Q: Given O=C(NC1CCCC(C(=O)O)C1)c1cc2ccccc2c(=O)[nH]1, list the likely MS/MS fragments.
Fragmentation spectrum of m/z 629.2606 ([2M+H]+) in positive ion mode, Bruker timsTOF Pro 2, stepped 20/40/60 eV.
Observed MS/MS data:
strong (>30%): 172.040 [C10H6NO2+] 315.134 [C17H19N2O4+]
medium (5-30%): 144.045 [C9H6NO+] 279.113 [C17H15N2O2+] 297.123 [C17H17N2O3+]
weak (<5%): 189.066 [C10H9N2O2+]
CCS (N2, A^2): 262.7
